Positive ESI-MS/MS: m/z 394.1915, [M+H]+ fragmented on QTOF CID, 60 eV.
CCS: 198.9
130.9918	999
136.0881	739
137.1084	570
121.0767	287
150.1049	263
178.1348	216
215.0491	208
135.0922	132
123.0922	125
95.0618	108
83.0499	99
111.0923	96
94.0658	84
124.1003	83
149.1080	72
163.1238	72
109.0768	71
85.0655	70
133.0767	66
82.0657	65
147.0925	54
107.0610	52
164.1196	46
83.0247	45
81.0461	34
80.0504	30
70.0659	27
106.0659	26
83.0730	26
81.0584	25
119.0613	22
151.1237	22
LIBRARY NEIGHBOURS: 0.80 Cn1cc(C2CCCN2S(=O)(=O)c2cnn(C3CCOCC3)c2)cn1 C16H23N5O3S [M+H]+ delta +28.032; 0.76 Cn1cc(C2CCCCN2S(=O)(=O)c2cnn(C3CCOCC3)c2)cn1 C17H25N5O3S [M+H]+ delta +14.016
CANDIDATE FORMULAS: C18H27N5O3S (+1.9 ppm), C17H32ClN3O3S (-2.7 ppm), C25H28ClNO (-4.4 ppm), C17H26F3N3O4 (-8.4 ppm), C17H32ClF4NS (-9.6 ppm); 79 CHNOPSFCl formulas within 10 ppm
FORMULA: C18H27N5O3S
GROUPS: sulfonamide; pyrrolidine; pyrazole
SMILES: Cc1nn(C)c(C)c1C1CCCN1S(=O)(=O)c1cnn(C2CCOCC2)c1
